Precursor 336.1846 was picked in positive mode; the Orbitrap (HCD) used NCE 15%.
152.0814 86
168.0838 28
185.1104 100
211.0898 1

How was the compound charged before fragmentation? [M+H]+. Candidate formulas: C16H25N5OS (-2.0 ppm), C10H24F3N5O4 (-2.1 ppm), C16H31ClNO2P (-2.3 ppm); 13 CHNOPSFCl formulas within 5 ppm. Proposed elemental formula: C16H25N5OS. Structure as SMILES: c1c(CC)nn(C)c1NC(=O)NC(C)c1nc(C(C)(C)C)cs1. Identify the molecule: 1-[1-(4-tert-butyl-1,3-thiazol-2-yl)ethyl]-3-(3-ethyl-1-methyl-1H-pyrazol-5-yl)urea.
